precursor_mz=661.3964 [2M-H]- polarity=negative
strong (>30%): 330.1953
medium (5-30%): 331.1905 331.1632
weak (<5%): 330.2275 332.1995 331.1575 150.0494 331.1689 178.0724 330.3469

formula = C17H25N5O2
fragments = 330.1953 C17H24N5O2-
rdbe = 8
smiles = C(CCC(=O)NCCc1nnc2c(=O)[nH]ccn12)C1CCCCC1
instrument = Bruker timsTOF Pro 2
collision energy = stepped 20/40/60 eV
ccs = 271.4
